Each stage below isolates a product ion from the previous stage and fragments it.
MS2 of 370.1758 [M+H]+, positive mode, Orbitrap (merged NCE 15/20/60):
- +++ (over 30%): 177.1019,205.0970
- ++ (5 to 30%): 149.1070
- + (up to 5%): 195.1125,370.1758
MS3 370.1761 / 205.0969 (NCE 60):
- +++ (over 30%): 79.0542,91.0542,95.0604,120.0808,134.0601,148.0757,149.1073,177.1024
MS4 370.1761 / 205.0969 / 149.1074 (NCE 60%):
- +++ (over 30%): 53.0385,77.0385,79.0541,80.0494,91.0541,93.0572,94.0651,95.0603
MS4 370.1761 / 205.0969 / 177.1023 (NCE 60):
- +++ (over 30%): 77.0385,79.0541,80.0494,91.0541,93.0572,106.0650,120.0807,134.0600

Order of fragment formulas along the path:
C20H24N3O4+, minus C9H11NO2 gives C11H13N2O2+, minus C2O2 gives C9H13N2+
C20H24N3O4+, minus C9H11NO2 gives C11H13N2O2+, minus CO gives C10H13N2O+
Formula	C20H23N3O4
Smiles	O=C(Cn1nc2c(cc1=O)CCCCC2)NC(Cc1ccccc1)C(=O)O
